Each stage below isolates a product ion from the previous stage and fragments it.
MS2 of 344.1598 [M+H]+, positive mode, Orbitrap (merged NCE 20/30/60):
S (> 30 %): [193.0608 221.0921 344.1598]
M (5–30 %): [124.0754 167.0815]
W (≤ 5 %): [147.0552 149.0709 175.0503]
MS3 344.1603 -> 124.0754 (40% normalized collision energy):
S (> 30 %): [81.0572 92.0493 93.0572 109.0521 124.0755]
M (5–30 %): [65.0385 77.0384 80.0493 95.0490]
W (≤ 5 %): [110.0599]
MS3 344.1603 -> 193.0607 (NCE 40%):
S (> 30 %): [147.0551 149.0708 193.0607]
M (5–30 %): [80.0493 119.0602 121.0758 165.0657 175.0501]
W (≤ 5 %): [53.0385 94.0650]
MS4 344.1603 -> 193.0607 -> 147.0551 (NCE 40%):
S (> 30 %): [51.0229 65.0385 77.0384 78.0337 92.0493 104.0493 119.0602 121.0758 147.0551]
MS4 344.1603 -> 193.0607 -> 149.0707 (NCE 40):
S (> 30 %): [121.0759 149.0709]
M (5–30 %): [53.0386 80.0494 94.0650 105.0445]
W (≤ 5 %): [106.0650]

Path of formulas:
C18H22N3O4+ -(C11H12N2O3)-> C7H10NO+
C18H22N3O4+ -(C9H13NO)-> C9H9N2O3+ -(CH2O2)-> C8H7N2O+
C18H22N3O4+ -(C9H13NO)-> C9H9N2O3+ -(CO2)-> C8H9N2O+
1. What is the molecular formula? C18H21N3O4
2. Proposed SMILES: Cc1nc(C)c(NC(=O)Nc2cccc(OC)c2)cc1C(=O)OCC
